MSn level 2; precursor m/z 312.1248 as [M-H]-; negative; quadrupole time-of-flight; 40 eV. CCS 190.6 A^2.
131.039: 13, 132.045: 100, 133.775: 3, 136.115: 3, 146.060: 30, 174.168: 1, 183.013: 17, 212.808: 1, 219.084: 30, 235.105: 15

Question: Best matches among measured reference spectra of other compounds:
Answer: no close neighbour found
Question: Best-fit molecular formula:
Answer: C18H19NO4
Question: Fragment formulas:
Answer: 219.084 C16H11O-, 136.115 C9H14N-, 131.039 C8H5NO-
Question: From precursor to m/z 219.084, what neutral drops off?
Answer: C2H7NO3
Question: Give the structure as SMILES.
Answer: COC(C(=O)NCCc1cccc(C(=O)O)c1)c1ccccc1
